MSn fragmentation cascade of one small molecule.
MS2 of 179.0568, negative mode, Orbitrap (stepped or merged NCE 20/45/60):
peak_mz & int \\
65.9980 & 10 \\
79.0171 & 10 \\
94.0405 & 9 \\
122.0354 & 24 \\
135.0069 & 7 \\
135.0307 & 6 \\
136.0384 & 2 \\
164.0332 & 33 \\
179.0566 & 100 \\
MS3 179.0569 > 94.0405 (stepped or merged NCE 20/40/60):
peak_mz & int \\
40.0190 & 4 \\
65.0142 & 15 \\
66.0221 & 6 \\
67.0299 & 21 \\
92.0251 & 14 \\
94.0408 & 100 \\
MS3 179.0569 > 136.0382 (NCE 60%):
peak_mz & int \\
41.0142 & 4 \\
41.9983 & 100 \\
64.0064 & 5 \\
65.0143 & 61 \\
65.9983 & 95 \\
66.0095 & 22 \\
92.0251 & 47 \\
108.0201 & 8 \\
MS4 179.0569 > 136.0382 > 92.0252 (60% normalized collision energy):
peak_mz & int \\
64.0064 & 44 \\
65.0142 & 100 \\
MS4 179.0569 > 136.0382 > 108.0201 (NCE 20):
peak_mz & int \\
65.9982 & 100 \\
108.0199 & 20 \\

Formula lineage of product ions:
C7H7N4O2- -(C2H3O)-> C5H4N4O- -(CH2NO)-> C4H2N3-
C7H7N4O2- -(C2H3O)-> C5H4N4O- -(CH2N)-> C4H2N3O-
{"adduct": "[M-H]-", "formula": "C7H8N4O2", "class": "Purines and purine derivatives", "smiles": "Cn1c(=O)c2[nH]cnc2n(C)c1=O", "name": "theophylline"}
